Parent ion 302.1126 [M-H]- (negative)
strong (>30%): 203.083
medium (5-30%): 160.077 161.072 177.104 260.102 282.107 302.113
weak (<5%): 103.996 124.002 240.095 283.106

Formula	C13H16F3N3O2
Groups	amide; urea; benzene ring; trifluoromethyl
Smiles	CC(=O)Nc1cccc(C(C)NC(=O)NCC(F)(F)F)c1
Name	N-[3-(1-{[(2,2,2-trifluoroethyl)carbamoyl]amino}ethyl)phenyl]acetamide
Instrument	Bruker timsTOF Pro 2
Collision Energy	20 eV
Ccs	163.9
